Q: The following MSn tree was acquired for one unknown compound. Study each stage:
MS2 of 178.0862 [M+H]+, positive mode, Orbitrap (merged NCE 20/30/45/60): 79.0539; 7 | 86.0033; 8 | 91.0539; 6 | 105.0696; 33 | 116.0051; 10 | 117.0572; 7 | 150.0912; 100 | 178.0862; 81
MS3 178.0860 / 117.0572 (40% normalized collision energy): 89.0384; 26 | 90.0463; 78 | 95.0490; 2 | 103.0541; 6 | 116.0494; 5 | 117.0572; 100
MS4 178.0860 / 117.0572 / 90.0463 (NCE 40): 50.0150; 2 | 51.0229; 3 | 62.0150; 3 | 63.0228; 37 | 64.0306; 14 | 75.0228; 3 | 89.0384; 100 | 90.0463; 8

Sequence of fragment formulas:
C10H12NO2+, minus C2H5O2 gives C8H7N+, minus CHN gives C7H6+
1. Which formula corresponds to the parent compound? C10H11NO2
2. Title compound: 5,6,7,8-tetrahydroisoquinoline-3-carboxylic acid
3. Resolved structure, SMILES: O=C(O)c1cc2c(cn1)CCCC2
